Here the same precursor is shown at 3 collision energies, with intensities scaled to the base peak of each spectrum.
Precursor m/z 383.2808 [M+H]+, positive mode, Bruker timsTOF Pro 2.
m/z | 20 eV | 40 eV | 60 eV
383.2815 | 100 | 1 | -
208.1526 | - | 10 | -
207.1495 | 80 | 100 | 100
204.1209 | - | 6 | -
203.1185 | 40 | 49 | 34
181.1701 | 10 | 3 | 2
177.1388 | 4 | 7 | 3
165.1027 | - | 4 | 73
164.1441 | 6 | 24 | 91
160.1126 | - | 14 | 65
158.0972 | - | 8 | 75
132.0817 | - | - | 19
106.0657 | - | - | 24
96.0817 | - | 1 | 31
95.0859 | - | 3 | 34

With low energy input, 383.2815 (C23H35N4O+) is the prominent product ion; with high energy input, 207.1495 (C12H19N2O+) is.
Q: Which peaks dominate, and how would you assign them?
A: 207.1495 C12H19N2O+, 203.1185 C12H15N2O+, 165.1027 C9H13N2O+, 164.1441 C11H18N+, 160.1126 C11H14N+, 158.0972 C11H12N+, 132.0817 C9H10N+, 106.0657 C7H8N+
Q: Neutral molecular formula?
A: C23H34N4O
Q: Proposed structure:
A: O=C(NCC1CCN(c2ccccc2)C1)NC1C2CCCC1CN(C1CC1)C2
